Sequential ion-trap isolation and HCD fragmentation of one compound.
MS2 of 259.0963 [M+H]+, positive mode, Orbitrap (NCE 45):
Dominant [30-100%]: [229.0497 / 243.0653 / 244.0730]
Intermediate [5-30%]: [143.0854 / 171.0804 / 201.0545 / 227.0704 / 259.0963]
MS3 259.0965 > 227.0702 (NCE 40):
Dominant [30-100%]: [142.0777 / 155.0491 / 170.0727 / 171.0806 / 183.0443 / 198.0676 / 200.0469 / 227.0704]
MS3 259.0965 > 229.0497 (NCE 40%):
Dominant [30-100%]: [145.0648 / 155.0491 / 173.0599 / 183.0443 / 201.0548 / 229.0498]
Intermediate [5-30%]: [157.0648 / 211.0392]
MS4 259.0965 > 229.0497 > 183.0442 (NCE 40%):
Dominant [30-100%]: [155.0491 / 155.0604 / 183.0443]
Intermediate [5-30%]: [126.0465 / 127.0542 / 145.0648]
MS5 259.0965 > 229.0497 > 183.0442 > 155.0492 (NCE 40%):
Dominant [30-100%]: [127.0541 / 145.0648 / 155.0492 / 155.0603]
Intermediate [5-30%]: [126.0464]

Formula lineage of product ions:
C15H15O4+ -(CH4O)-> C14H11O3+
C15H15O4+ -(C2H6)-> C13H9O4+ -(CH2O2)-> C12H7O2+ -(CO)-> C11H7O+
- Elemental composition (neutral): C15H14O4
- Based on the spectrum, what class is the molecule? Pyranocoumarins
- Compound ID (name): Luvangetin
- Annotated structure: COc1c2c(cc3ccc(=O)oc13)C=CC(C)(C)O2
- Source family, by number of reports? Rutaceae
